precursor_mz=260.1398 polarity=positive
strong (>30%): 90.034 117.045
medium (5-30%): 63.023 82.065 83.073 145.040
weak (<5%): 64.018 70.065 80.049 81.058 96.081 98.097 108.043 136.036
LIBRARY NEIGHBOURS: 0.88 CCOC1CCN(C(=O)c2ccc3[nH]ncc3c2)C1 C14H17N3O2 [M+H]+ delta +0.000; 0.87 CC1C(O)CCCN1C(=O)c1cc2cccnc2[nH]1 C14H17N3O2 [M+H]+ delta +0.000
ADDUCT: [M+H]+
FORMULA: C14H17N3O2
FRAGMENTS: 145.040 C8H5N2O+; 117.045 C7H5N2+; 83.073 C5H9N+; 82.065 C5H8N+; 63.023 C5H3+
RDBE: 8
SMILES: CN1CCC(COC(=O)c2ccn3cncc3c2)C1
INSTRUMENT: Bruker timsTOF Pro 2
COLLISION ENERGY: 60 eV
CCS: 162.0
